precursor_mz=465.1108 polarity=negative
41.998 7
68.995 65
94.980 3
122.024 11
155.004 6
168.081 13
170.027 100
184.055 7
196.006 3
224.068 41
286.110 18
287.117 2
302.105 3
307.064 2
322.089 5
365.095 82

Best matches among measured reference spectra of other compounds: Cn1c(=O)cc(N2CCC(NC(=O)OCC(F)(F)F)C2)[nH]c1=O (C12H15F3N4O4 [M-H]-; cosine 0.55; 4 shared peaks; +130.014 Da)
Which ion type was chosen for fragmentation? [M-H]-
What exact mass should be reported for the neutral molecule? 466.1174
Formula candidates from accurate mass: C15H27ClF3N4O3PS (-0.3 ppm), C20H15F5N6O2 (+0.9 ppm), C22H21F3N2O4S (+1.4 ppm), C25H20F6S (-2.0 ppm); 192 CHNOPSFCl formulas within 5 ppm
What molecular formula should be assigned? C22H21F3N2O4S
Chemical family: Benzenoids > Benzene and substituted derivatives > Anilides
State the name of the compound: Esaxerenone
Structure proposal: c1(NC(=O)c2cn(CCO)c(-c3ccccc3C(F)(F)F)c2C)ccc(S(C)(=O)=O)cc1
Which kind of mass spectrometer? Orbitrap ID-X
Collision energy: 45% (normalized)
